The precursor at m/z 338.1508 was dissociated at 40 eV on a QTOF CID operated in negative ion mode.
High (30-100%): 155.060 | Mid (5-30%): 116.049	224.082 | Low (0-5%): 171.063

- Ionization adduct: [M-H]-
- Candidate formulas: C19H21N3O3 (-0.6 ppm), C12H18FN9O2 (+3.9 ppm), C9H22FN9O2S (-6.0 ppm), C14H27FNO5P (-8.9 ppm); 46 CHNOPSFCl formulas within 10 ppm
- What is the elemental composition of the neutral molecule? C19H21N3O3
- Which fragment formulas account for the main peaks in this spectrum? 224.082 C13H10N3O-, 155.060 C10H7N2-, 116.049 C8H6N-
- SMILES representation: N#CCn1c(C(=O)NC2CC(O)C23CCOCC3)cc2ccccc21
